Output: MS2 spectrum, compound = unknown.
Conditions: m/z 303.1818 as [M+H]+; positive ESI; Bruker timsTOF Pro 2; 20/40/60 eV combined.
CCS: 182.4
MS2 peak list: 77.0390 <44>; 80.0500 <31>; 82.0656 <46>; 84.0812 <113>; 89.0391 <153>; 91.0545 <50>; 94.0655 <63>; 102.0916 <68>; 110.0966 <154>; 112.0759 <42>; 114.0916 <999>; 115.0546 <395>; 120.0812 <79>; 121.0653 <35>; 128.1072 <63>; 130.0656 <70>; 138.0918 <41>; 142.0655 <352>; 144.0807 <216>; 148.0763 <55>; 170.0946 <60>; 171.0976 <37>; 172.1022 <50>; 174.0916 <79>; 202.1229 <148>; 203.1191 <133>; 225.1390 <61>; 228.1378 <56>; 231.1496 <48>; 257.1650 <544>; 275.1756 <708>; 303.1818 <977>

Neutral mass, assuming [M+H]+: 303.1818 - 1.0073 = 302.1745 Da.
17 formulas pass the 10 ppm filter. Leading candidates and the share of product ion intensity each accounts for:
C16H22N4O2 +0.8 ppm, 97%
C13H23FN4O3 -3.0 ppm, 68%
C11H22F4N4O +5.1 ppm, 52%
C9H19FN10O +5.9 ppm, 87%
C16H22N4O2 is favoured by the fragmentation data (+0.8 ppm; RDBE 8).
Annotated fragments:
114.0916 C6H12NO+, loss of C10H11N3O
102.0916 C5H12NO+, loss of C11H11N3O
94.0655 C6H8N+, loss of C10H15N3O2
91.0545 C7H7+, loss of C9H16N4O2; benzyl/tropylium
89.0391 C7H5+, loss of C9H18N4O2
84.0812 C5H10N+, loss of C11H13N3O2; tetrahydropyridinium (piperidine type)
82.0656 C5H8N+, loss of C11H15N3O2
Assign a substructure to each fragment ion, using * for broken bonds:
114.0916 *CN1CCC(O)CC1
102.0916 *N1CCC(O)CC1
94.0655 *CN1CCC(*)CC1
91.0545 *Cc1cccc(*)c1
It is 1-({1-[3-(methoxymethyl)phenyl]-1H-1,2,3-triazol-4-yl}methyl)piperidin-4-ol, C16H22N4O2; SMILES string COCc1cccc(-n2cc(CN3CCC(O)CC3)nn2)c1.
